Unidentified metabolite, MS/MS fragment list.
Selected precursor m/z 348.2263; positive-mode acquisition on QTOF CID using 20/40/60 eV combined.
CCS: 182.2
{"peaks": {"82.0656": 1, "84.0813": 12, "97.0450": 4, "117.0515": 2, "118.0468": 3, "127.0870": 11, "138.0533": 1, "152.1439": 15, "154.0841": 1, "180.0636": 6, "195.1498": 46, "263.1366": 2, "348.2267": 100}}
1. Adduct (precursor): [M+H]+
2. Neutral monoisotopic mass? 347.2184
3. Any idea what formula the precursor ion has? C17H29F3N3O+
4. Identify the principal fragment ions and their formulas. 195.1498 C11H19N2O+; 152.1439 C10H18N+; 84.0813 C5H10N+
5. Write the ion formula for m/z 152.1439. C10H18N+
6. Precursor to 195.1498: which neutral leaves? C6H10F3N
7. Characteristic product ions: 84.0813 = tetrahydropyridinium (piperidine type)
8. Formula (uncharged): C17H28F3N3O
9. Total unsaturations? 4
10. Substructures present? tertiary amine, urea, piperidine, trifluoromethyl
11. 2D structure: O=C(NC1CCN(C2CCCC2)CC1)N1CCC(C(F)(F)F)CC1
